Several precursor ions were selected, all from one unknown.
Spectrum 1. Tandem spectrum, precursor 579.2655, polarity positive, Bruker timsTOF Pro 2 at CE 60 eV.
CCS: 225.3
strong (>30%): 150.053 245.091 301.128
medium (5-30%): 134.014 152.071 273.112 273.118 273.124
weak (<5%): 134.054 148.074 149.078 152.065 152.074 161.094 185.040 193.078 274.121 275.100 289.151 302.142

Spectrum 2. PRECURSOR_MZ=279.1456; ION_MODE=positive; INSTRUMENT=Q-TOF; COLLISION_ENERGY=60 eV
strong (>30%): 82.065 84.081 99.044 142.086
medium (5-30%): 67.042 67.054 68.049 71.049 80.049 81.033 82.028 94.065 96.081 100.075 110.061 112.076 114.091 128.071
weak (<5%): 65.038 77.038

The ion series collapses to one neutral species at 278.1381 from 579.2655 as [2M+Na]+, 278.1383 from 279.1456 as [M+H]+.
Formula	C13H18N4O3
Fragments	from the [2M+Na]+ precursor, 301.128 C13H18N4NaO3+; 152.071 C8H10NO2+; 150.053 C6H9NNaO2+; 148.074 C7H11NNaO+
Smiles	O=C(O)C1CCCN(C(=O)Cn2cc(C3CC3)nn2)C1
